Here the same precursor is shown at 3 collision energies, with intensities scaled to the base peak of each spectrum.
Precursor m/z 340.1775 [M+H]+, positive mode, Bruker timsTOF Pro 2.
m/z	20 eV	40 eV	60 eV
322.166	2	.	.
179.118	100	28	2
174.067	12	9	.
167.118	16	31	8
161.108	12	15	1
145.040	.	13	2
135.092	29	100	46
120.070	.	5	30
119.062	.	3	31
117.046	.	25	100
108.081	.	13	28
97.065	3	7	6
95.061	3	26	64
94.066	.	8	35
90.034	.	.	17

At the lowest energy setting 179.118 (C10H15N2O+) is the base peak; at the highest, 117.046 (C7H5N2+) is.
1. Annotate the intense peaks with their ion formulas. 179.118 C10H15N2O+; 174.067 C9H8N3O+; 167.118 C9H15N2O+; 161.108 C10H13N2+; 145.040 C8H5N2O+; 135.092 C8H11N2+; 120.070 C7H8N2+; 119.062 C7H7N2+
2. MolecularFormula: C18H21N5O2
3. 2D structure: Cc1nc(C(=O)NCC2CCCOC2c2cnn(C)c2)ccc1C#N
